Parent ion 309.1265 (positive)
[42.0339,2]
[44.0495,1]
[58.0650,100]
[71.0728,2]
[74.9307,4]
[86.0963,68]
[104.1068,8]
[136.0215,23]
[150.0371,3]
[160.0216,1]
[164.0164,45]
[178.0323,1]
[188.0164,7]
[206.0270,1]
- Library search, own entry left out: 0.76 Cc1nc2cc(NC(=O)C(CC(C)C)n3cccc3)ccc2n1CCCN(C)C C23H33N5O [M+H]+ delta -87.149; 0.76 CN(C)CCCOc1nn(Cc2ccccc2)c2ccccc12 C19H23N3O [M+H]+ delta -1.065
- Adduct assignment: [M+H]+
- Formula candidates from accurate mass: C15H20N2O3S (-0.8 ppm), C9H19F3N2O6 (-1.0 ppm), C9H21N6O2PS (+2.6 ppm), C17H21ClO3 (+4.2 ppm), C15H23ClF2S (+4.9 ppm); 21 CHNOPSFCl formulas within 5 ppm
- Neutral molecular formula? C15H20N2O3S
- Neutral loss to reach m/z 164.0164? C7H15NO2
- Diagnostic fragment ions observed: 58.0650 = dimethyliminium
- SMILES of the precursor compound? CN(C)CCCOC(=O)CC1Sc2ccccc2NC1=O
- Instrument: Orbitrap ID-X
- Collision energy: NCE 60
